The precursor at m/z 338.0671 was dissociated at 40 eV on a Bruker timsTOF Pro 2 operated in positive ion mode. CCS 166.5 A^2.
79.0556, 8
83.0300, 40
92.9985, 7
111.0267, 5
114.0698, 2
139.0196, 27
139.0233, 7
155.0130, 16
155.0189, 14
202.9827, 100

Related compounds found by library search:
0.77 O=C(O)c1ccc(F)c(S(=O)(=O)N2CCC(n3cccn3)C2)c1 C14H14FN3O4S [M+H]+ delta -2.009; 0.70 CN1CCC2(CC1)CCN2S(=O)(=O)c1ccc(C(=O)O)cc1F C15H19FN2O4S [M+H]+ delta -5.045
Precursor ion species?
[M+H]+
Which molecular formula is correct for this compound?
C13H14F3NO4S
What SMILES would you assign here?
c1(F)cc(C(=O)O)ccc1S(=O)(=O)N1CC(C)(CC(F)F)C1
